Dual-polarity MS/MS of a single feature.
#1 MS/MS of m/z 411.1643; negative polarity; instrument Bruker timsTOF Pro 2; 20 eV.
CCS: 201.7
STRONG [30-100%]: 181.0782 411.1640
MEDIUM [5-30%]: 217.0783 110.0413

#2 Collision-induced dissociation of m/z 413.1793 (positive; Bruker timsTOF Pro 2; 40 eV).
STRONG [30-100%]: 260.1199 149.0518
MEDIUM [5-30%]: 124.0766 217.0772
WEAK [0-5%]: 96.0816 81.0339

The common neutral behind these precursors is 412.1716 from 411.1643 as [M-H]-; 412.1720 from 413.1793 as [M+H]+.
formula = C22H22F2N4O2
fragments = from the [M-H]- precursor, 217.0783 C12H10FN2O-; 181.0782 C9H10FN2O-; 110.0413 C6H5FN-
smiles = O=C(CCN1CCCC(c2nc(-c3ccc(F)cc3)no2)C1)Nc1cccc(F)c1
